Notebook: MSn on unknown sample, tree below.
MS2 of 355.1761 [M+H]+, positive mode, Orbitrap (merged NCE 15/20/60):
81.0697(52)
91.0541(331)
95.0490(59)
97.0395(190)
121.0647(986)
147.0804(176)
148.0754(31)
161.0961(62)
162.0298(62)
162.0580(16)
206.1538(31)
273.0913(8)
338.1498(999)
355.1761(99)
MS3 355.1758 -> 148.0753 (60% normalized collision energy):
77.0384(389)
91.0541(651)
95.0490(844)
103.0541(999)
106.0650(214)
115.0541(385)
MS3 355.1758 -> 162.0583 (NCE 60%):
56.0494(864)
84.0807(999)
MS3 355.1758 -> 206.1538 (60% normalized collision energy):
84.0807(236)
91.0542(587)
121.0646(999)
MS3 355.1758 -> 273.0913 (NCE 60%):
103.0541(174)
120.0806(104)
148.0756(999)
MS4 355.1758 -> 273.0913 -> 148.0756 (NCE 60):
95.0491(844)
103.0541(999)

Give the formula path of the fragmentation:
C19H23N4O3+ -(C6H3N3O2)-> C13H20NO+
{"formula": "C19H22N4O3", "smiles": "COc1cccc(CC2CCN(C(=O)c3nccnc3C(N)=O)CC2)c1"}
